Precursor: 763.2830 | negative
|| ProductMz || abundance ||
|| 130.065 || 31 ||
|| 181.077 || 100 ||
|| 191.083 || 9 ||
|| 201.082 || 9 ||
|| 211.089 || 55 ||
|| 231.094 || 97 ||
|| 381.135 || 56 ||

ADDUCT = [2M-H]-
NEUTRAL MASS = 382.1441
FORMULA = C20H19FN4O3
GROUPS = amide, benzene ring, pyridine, pyrazole, aryl fluoride
SMILES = O=C(NCc1ccnc(O)c1)C1CCOC1c1cnn(-c2ccccc2F)c1
INSTRUMENT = Bruker timsTOF Pro 2
COLLISION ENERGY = 60 eV
CCS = 264.9
